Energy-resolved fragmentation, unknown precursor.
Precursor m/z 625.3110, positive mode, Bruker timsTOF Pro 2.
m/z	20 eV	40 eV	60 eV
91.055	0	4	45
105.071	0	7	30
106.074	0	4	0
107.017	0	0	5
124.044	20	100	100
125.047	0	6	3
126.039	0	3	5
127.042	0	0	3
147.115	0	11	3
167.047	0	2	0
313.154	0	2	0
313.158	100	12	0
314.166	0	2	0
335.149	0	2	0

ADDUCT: [2M+H]+
FRAGMENTS: 147.115 C11H15+, 124.044 C3H10NO2S+, 105.071 C8H9+, 91.055 C7H7+
FORMULA: C15H24N2O3S
SMILES: N(CCS(C)(=O)=O)C(=O)NC(CC(C)C)c1ccccc1
